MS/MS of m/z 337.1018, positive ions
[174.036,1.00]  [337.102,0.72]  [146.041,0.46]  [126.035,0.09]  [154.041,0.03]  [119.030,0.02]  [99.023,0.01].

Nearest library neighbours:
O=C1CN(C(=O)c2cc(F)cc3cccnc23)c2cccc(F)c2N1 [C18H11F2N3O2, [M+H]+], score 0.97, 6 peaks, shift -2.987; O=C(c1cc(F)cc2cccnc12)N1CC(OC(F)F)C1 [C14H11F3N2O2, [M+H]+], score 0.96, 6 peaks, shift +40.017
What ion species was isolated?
[M+H]+
Which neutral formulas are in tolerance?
C16H17FN2O3S (+0.4 ppm), C10H17ClN6O5 (-1.1 ppm), C11H20F3O6P (-1.3 ppm); 90 CHNOPSFCl formulas within 10 ppm
Assigned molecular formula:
C16H17FN2O3S
Report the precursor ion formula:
C16H18FN2O3S+
Which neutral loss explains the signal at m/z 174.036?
C6H13NO2S
Functional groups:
amide, sulfone, benzene ring, pyridine, aryl fluoride
Compound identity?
4-(6-fluoroquinoline-8-carbonyl)-7-methyl-1lambda6,4-thiazepane-1,1-dione
Molecular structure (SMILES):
CC1CCN(C(=O)c2cc(F)cc3cccnc23)CCS1(=O)=O
MS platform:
Bruker timsTOF Pro 2
Collision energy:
20/40/60 eV combined
Collision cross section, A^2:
169.6
